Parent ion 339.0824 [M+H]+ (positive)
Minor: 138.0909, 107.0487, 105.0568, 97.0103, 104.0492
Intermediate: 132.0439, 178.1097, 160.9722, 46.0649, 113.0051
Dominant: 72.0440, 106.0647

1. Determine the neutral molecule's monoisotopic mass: 338.0759
2. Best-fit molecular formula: C15H18N2O3S2
3. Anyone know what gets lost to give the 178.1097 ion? C5H5O2S2
4. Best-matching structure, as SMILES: Cc1ccc(S(=O)(=O)Nc2ccc(CC(=O)N(C)C)cc2)s1
5. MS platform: Orbitrap ID-X
6. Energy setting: NCE 60%
